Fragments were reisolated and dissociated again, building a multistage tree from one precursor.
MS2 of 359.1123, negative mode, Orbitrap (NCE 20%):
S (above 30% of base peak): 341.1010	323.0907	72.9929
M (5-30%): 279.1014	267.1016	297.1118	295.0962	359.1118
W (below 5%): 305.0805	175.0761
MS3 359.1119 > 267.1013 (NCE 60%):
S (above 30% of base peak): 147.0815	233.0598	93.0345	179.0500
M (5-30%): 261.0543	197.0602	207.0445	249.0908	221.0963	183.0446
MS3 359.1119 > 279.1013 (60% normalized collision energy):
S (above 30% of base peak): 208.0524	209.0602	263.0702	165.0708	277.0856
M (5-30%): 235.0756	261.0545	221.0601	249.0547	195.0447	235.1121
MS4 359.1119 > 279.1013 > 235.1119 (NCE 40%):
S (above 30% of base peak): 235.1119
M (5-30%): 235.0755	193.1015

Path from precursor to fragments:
C19H19O7- -(C2H4O4)-> C17H15O3-
C19H19O7- -(CH4O4)-> C18H15O3- -(CO2)-> C17H15O-
1. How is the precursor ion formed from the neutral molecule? [M-H]-
2. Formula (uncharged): C19H20O7
3. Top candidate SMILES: CC1CC(=O)C2C(O)(C1)CC(O)C13OC21C(=O)c1cccc(O)c1C3O
